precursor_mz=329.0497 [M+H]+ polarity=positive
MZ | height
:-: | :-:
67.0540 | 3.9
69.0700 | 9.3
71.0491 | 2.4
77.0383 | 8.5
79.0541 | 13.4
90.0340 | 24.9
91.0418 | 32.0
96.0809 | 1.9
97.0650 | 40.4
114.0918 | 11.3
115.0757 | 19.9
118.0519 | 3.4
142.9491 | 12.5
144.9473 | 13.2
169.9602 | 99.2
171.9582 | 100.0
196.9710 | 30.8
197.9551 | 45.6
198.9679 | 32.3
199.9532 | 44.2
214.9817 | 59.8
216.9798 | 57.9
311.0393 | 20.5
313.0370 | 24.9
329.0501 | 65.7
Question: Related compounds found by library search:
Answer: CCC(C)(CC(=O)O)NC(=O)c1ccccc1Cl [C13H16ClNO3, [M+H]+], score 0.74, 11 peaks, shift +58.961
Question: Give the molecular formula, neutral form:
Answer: C13H17BrN2O3
Question: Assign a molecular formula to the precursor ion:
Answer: C13H18BrN2O3+
Question: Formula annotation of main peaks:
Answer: 311.0393 C13H16BrN2O2+, 214.9817 C7H8BrN2O+, 197.9551 C7H5BrNO+, 196.9710 C7H6BrN2+, 169.9602 C6H5BrN+, 97.0650 C6H9O+, 91.0418 C6H5N+, 90.0340 C6H4N+
Question: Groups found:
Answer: amide, alcohol, pyridine, aryl bromide
Question: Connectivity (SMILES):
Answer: Cc1ccc(Br)c(C(=O)NC2(CCO)CCOC2)n1
Question: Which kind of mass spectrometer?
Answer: Bruker timsTOF Pro 2
Question: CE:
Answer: stepped 20/40/60 eV
Question: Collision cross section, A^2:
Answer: 162.5
